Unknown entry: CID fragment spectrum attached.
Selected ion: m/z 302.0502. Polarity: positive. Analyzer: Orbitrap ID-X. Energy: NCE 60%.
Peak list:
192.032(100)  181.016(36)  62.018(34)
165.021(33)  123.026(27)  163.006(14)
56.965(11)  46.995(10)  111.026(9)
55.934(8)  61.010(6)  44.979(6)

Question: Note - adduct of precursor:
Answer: [M+H]+
Question: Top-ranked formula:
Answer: C15H12ClN3S
Question: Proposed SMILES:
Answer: Clc1ccc2nc(N3CCc4sccc4C3)cnc2c1
